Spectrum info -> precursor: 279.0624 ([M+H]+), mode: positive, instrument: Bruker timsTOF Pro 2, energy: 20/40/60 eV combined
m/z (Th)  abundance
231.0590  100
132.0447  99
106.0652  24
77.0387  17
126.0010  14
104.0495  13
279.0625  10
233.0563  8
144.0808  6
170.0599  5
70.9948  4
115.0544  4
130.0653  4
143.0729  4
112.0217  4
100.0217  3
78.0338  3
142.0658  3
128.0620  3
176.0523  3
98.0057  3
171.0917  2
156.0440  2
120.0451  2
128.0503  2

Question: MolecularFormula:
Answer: C13H14N2OS2
Question: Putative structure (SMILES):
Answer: CSCc1ccccc1NC(=O)c1scnc1C
Question: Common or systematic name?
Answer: 4-methyl-N-{2-[(methylsulfanyl)methyl]phenyl}-1,3-thiazole-5-carboxamide
